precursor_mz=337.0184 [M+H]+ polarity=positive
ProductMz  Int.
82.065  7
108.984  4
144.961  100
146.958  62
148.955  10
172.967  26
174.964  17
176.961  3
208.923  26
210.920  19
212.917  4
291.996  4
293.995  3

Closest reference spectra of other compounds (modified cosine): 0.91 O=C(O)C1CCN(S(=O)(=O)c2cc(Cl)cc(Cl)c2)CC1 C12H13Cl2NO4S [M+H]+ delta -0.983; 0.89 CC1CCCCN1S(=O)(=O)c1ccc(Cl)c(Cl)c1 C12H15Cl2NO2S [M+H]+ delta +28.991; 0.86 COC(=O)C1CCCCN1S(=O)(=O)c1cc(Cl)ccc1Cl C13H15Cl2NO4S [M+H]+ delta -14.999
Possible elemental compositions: C12H14Cl2N2O3S (+2.7 ppm), C9H2F2N10OS (+2.8 ppm), C12H8ClF3N2O4 (-4.0 ppm), C11H11ClFN2O5P (+9.8 ppm); 122 CHNOPSFCl formulas within 10 ppm
Assigned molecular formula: C12H14Cl2N2O3S
Give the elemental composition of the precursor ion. C12H15Cl2N2O3S+
What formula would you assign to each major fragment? 208.923 C6H3Cl2O2S+, 144.961 C6H3Cl2+, 82.065 C5H8N+
Top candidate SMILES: CC1CN(S(=O)(=O)c2ccc(Cl)c(Cl)c2)CC1C(N)=O
Name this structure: (3S,4S)-1-(3,4-dichlorobenzenesulfonyl)-4-methylpyrrolidine-3-carboxamide
Which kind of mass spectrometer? Bruker timsTOF Pro 2
Energy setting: 40 eV
CCS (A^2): 171.5
